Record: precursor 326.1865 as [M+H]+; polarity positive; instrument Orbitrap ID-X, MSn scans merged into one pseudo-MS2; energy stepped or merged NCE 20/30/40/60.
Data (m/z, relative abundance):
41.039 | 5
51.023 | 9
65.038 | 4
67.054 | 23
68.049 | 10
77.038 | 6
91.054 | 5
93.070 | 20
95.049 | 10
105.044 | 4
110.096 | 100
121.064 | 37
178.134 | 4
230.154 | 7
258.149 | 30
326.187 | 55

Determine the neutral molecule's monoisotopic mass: 325.1790. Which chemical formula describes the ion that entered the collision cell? C19H24N3O2+. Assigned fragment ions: 258.149 C16H20NO2+; 121.064 C8H9O+; 110.096 C7H12N+; 93.070 C7H9+; 67.054 C5H7+. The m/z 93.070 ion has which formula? C7H9+. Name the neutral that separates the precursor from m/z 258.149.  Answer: C3H4N2. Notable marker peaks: 77.038 = phenyl. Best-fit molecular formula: C19H23N3O2. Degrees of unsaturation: 10. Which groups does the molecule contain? amide, benzene ring, piperidine, pyrrolidine, pyrazole. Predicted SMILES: CC(Oc1ccccc1)C(=O)N1C2CCC1CC(n1cccn1)C2.
